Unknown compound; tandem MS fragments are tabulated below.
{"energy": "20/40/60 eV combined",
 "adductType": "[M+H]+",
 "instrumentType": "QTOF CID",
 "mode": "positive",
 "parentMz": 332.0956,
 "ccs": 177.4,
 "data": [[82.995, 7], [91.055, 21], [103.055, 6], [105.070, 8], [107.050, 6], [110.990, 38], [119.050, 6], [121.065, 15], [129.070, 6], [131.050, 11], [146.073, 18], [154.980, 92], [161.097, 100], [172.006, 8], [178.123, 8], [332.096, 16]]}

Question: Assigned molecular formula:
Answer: C17H17NO4S
Question: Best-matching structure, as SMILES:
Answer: COc1ccccc1C1(CNC(=O)c2ccc(C(=O)O)s2)CC1
